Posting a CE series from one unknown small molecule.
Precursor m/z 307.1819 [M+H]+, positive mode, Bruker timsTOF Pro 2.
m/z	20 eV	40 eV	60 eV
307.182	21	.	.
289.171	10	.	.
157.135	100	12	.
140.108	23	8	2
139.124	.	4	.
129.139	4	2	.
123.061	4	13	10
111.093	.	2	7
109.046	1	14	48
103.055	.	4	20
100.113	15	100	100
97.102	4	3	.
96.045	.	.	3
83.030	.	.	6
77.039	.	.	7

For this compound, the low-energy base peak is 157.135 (C8H17N2O+) and the high-energy base peak is 100.113 (C6H14N+).
{"formula": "C17H23FN2O2", "smiles": "CCC1(CC)CNC(=O)C1NC(=O)CCc1ccc(F)cc1", "name": "N-(4,4-diethyl-2-oxopyrrolidin-3-yl)-3-(4-fluorophenyl)propanamide"}
